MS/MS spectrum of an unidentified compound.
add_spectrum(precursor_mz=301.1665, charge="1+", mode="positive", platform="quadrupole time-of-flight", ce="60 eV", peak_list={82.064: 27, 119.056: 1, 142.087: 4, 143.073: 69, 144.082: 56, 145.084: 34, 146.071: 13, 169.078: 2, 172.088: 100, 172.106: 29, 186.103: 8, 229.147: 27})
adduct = [M+H]+
formula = C16H20N4O2
name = 2-methoxy-1-{4-[5-(pyridin-4-yl)-1H-pyrazol-3-yl]piperidin-1-yl}ethan-1-one
smiles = COCC(=O)N1CCC(c2cc(-c3ccncc3)[nH]n2)CC1
